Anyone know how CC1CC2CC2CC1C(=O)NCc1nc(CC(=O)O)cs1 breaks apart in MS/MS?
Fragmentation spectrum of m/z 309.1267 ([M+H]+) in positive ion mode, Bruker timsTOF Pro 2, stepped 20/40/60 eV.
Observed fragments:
[67.0551, 26] [C5H7+] [91.0550, 15] [C7H7+] [93.0707, 58] [C7H9+] [109.1018, 100] [C8H13+] [112.0222, 15] [C5H6NS+] [156.0119, 50] [C6H6NO2S+] [173.0386, 74] [309.1277, 54] [C15H21N2O3S+]
